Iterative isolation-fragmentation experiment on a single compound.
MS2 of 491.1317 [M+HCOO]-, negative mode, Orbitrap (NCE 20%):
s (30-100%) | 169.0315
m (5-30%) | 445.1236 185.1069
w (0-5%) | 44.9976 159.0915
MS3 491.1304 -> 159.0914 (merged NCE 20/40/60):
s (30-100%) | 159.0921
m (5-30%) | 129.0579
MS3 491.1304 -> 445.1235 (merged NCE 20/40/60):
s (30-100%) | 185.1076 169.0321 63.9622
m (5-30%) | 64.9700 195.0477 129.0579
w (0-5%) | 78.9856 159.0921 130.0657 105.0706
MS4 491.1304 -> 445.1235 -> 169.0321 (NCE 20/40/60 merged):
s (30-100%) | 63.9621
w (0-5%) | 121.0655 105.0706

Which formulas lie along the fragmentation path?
C23H27N2O6S2- -(CH2O2)-> C22H25N2O4S2- -(C14H16N2O2S)-> C8H9O2S-
Deduce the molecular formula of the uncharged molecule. C22H26N2O4S2
Any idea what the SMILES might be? CCc1ccc(S(=O)(=O)C2CS(=O)(=O)CC2NCCc2c[nH]c3ccccc23)cc1
